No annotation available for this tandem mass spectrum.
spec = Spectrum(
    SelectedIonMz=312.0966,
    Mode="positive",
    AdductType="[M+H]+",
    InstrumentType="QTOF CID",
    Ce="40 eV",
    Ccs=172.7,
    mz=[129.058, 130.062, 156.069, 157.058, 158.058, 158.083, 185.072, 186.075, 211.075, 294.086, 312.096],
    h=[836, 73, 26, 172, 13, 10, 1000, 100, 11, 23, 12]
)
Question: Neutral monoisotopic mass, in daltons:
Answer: 311.0882
Question: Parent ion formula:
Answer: C14H13F3N3O2+
Question: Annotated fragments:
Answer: 157.058 C4H8F3N2O+
Question: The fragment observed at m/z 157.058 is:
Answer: C4H8F3N2O+
Question: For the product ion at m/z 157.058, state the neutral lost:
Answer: C10H5NO
Question: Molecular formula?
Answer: C14H12F3N3O2
Question: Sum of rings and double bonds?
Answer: 9
Question: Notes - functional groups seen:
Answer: amide; benzene ring; pyridine; trifluoromethyl
Question: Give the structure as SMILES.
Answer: O=C(CNC(=O)c1ccnc2ccccc12)NCC(F)(F)F
Question: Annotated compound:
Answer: 2-[(quinolin-4-yl)formamido]-N-(2,2,2-trifluoroethyl)acetamide
